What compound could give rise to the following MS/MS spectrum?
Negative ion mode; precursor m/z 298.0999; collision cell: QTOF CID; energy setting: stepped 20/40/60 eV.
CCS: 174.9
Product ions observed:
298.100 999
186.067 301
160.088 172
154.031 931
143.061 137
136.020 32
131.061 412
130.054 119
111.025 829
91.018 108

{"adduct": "[M-H]-", "formula": "C16H14FN3O2", "rdbe": "11", "smiles": "O=C(NCCc1nc2ccccc2[nH]1)c1c(O)cccc1F"}
